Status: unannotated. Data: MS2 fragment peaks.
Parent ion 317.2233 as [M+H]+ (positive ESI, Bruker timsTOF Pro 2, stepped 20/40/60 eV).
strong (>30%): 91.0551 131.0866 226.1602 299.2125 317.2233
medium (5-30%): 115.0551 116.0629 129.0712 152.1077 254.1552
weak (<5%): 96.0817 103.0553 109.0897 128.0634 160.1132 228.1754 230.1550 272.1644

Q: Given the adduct [M+H]+, what is the neutral mass? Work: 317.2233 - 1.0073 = 316.2160 Da.
Even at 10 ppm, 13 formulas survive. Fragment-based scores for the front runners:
C19H28N2O2 +3.0 ppm, 97%
C9H26F2N8O2 +4.3 ppm, 41%
C12H25FN8O +7.9 ppm, 63%
C14H26F2N6 -8.5 ppm, 37%
C24H28 -9.7 ppm, 53%
With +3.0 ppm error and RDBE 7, C19H28N2O2 fits the fragments better than the alternatives.
Which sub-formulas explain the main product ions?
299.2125 C19H27N2O+, loss of water (H2O)
254.1552 C17H20NO+, loss of C2H9NO
226.1602 C16H20N+, loss of C3H9NO2
131.0866 C10H11+, loss of C9H18N2O2
129.0712 C10H9+, loss of C9H20N2O2
116.0629 C9H8+, loss of C10H21N2O2
91.0551 C7H7+, loss of C12H22N2O2; benzyl/tropylium
Suggested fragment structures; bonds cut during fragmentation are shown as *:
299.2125 *C1(CC(=O)N(C)C)CCCN(CCC=Cc2ccccc2)C1
254.1552 *C(=O)CC1(*)CCCN(CCC=Cc2ccccc2)C1
226.1602 *CC1(*)CCCN(CCC=Cc2ccccc2)C1
131.0866 *CCC=Cc1ccccc1
It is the C19H28N2O2 compound drawn as CN(C)C(=O)CC1(O)CCCN(CCC=Cc2ccccc2)C1.
Chiral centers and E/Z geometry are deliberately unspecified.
